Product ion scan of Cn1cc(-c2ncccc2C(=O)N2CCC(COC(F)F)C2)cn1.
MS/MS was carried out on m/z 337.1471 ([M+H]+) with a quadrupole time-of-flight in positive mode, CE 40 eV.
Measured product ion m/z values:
Mass       Rel. Int.  ion
================================
104.0498   3
116.0496   4
117.0451   3          C7H5N2+
131.0607   7          C8H7N2+
132.0446   3          C8H6NO+
133.0398   3          C7H5N2O+
145.0398   6          C8H5N2O+
158.0716   52         C9H8N3+
159.0557   31         C9H7N2O+
186.0666   100        C10H8N3O+
188.0815   9          C10H10N3O+
337.1472   3          C16H19F2N4O2+
CCS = 173.7
